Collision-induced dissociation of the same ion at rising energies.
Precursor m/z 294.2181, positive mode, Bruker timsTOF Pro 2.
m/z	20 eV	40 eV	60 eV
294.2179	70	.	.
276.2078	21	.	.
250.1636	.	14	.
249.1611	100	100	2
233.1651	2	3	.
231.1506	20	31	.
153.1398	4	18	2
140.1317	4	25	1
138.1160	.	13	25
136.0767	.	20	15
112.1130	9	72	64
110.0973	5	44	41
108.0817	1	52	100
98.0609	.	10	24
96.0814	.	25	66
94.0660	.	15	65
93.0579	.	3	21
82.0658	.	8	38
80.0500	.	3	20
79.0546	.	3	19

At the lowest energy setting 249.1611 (C14H21N2O2+) is the base peak; at the highest, 108.0817 (C7H10N+) is.
Give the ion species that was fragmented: [M+H]+
Base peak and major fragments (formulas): 276.2078 C16H26N3O+, 249.1611 C14H21N2O2+, 231.1506 C14H19N2O+, 153.1398 C9H17N2+, 140.1317 C8H16N2+, 138.1160 C8H14N2+, 136.0767 C8H10NO+, 112.1130 C7H14N+
Neutral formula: C16H27N3O2
SMILES: CN(C)CC1(O)CCN(Cc2noc3c2CCCC3)CC1
